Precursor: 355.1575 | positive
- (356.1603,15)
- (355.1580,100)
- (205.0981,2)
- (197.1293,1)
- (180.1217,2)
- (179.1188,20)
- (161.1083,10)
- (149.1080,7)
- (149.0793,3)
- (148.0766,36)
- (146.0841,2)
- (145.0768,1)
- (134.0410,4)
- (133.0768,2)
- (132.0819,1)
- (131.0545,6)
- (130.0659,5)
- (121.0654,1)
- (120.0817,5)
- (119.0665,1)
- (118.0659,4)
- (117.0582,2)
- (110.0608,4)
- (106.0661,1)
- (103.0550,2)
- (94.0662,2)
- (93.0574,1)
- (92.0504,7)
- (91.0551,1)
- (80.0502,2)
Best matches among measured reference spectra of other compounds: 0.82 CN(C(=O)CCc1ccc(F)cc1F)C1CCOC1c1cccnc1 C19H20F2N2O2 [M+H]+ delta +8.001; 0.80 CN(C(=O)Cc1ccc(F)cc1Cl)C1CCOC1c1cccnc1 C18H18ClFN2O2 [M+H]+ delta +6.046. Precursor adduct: [M+H]+. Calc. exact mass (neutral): 354.1492. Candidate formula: C19H19FN4O2. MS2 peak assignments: 134.0410 C8H5FN+. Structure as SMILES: CN(C(=O)NCc1ccc(C#N)c(F)c1)C1CCOC1c1cccnc1. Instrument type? Bruker timsTOF Pro 2. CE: stepped 20/40/60 eV. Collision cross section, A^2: 175.7.
